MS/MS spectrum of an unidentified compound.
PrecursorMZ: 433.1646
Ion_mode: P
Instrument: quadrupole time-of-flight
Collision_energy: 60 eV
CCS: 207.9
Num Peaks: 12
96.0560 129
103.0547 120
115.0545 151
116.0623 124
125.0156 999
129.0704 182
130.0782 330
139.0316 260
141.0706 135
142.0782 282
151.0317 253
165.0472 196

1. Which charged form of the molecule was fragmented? [M+H]+
2. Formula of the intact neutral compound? C21H25ClN4O4
3. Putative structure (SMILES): O=C(Cn1ccc(NC(=O)C2(c3ccccc3Cl)CCOCC2)n1)N1CCOCC1
4. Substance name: 4-(2-chlorophenyl)-N-{1-[2-(morpholin-4-yl)-2-oxoethyl]-1H-pyrazol-3-yl}oxane-4-carboxamide
